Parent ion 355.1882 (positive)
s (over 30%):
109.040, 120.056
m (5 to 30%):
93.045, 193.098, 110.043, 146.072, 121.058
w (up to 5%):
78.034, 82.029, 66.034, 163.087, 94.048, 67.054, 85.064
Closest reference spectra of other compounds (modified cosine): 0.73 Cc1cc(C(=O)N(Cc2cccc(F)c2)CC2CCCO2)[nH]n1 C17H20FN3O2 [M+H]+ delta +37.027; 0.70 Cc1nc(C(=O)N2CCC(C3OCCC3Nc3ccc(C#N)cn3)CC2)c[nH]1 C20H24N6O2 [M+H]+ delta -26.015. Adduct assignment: [M+H]+. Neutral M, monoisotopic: 354.1804. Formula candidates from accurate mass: C16H31ClO6 (0.0 ppm), C18H22N6O2 (+1.4 ppm), C17H35ClOS2 (-2.4 ppm), C13H28FN4O4P (-6.5 ppm); 52 CHNOPSFCl formulas within 10 ppm. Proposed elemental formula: C18H22N6O2. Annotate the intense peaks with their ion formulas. 193.098 C10H13N2O2+; 146.072 C8H8N3+; 120.056 C6H6N3+; 109.040 C5H5N2O+; 93.045 C5H5N2+. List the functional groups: amide, pyridine, pyrazole. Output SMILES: Cc1c(C(=O)NC(C)c2nnc3ccccn23)cnn1C1CCOCC1. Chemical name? 5-methyl-1-(oxan-4-yl)-N-(1-{[1,2,4]triazolo[4,3-a]pyridin-3-yl}ethyl)-1H-pyrazole-4-carboxamide. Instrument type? Bruker timsTOF Pro 2. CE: 60 eV. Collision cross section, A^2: 195.1.
